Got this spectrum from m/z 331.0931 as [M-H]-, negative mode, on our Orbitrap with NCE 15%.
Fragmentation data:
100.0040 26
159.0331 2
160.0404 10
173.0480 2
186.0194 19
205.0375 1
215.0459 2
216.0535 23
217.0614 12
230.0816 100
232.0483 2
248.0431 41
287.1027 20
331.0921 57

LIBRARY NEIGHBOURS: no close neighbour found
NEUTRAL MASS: 332.1008
FORMULA: C16H16N2O6
PRECURSOR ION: C16H15N2O6-
FRAGMENTS: 287.1027 C15H15N2O4-; 248.0431 C11H8N2O5-; 230.0816 C13H12NO3-; 217.0614 C11H9N2O3-; 216.0535 C11H8N2O3-; 186.0194 C10H4NO3-; 160.0404 C9H6NO2-; 100.0040 C3H2NO3-
CLASS: Organic acids and derivatives > Carboxylic acids and derivatives > Amino acids, peptides, and analogues
NAME: Desidustat
SMILES: C(On1c(=O)c(C(=O)NCC(=O)O)c(O)c2ccccc21)C1CC1
